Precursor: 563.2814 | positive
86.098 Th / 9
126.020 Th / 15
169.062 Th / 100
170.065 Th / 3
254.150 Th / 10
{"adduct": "[2M+H]+", "formula": "C13H19N3O4", "diagnostic_ions": "86.098 = leucine/isoleucine immonium", "smiles": "COc1cc(C(=O)N2CCNC(=O)C2CC(C)C)on1", "instrument": "Bruker timsTOF Pro 2", "collision_energy": "60 eV", "ccs": "232.3"}
